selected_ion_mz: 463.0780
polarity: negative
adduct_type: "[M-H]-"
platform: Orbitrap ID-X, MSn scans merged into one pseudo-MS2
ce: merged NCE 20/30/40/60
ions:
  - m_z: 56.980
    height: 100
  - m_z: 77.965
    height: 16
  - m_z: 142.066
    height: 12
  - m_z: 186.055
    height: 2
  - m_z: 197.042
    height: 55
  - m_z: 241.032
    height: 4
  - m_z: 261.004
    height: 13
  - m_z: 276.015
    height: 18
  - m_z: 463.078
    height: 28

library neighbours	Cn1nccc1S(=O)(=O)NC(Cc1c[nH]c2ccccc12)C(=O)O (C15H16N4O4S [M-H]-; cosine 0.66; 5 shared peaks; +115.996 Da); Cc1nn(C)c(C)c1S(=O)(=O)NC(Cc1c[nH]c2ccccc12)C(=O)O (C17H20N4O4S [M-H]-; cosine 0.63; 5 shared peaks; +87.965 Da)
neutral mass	464.0864
candidate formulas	C13H22F2N4O8S2 (+1.2 ppm), C24H20N2O4S2 (-2.5 ppm), C12H18F6N2O10 (-2.8 ppm), C23H19ClF2O6 (+3.1 ppm), C16H13F5N6O5 (-3.2 ppm); 212 CHNOPSFCl formulas within 5 ppm
formula	C24H20N2O4S2
fragments	276.015 C13H10NO2S2-, 261.004 C13H9O2S2-, 142.066 C10H8N-, 77.965 NO2S-
smiles	Cc1ccc(C#Cc2ccc(S(=O)(=O)NC(Cc3c[nH]c4ccccc34)C(=O)O)s2)cc1
